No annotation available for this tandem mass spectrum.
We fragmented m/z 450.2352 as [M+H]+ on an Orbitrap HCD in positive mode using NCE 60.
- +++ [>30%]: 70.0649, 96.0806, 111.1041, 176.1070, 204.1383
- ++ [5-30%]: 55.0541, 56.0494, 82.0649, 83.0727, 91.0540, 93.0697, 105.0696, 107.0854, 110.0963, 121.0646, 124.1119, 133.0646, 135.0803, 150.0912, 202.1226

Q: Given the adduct [M+H]+, what is the neutral mass? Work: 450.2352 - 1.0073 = 449.2279 Da.
Taking C24H30F3N3O2 from the 66 candidates at 5 ppm (-2.4 ppm error, RDBE 10).
Major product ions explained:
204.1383 C13H18NO+, loss of C11H13F3N2O
176.1070 C11H14NO+, loss of C13H17F3N2O
135.0803 C9H11O+, loss of C15H20F3N3O
133.0646 C9H9O+, loss of C15H22F3N3O
121.0646 C8H9O+, loss of C16H22F3N3O
111.1041 C7H13N+, loss of C17H18F3N2O2
96.0806 C6H10N+, loss of C18H21F3N2O2
83.0727 C5H9N+, loss of C19H22F3N2O2
70.0649 C4H8N+, loss of C20H23F3N2O2
Product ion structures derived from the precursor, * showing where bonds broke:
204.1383 *C1CCN(CCOc2ccccc2)CC1
121.0646 *CCOc1ccccc1
111.1041 *CCN1CCC(*)CC1
96.0806 *CN1CCC(*)CC1
What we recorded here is 1'-(2-phenoxyethyl)-4-{[5-(trifluoromethyl)pyridin-2-yl]oxy}-1,4'-bipiperidine, with formula C24H30F3N3O2 and SMILES FC(F)(F)c1ccc(OC2CCN(C3CCN(CCOc4ccccc4)CC3)CC2)nc1.
